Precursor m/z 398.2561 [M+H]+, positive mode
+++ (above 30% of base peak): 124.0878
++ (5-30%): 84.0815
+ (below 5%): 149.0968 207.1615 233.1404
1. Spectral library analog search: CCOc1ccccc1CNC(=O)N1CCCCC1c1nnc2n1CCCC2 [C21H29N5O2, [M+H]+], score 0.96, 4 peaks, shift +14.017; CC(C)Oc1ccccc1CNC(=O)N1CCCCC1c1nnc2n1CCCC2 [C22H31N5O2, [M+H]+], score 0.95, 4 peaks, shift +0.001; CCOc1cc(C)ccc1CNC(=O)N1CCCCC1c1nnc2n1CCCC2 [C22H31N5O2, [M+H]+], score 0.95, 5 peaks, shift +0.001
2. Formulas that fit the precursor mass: C21H36ClN3O2 (-2.0 ppm), C22H31N5O2 (+2.6 ppm), C17H37FN3O4P (-4.4 ppm); 36 CHNOPSFCl formulas within 10 ppm
3. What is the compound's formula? C22H31N5O2
4. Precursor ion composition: C22H32N5O2+
5. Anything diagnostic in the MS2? 84.0815 = tetrahydropyridinium (piperidine type)
6. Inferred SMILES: COc1ccc(C)cc1CCNC(=O)N1CCCCC1c1nnc2n1CCCC2
7. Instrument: Bruker timsTOF Pro 2
8. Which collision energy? 40 eV
9. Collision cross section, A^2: 192.2
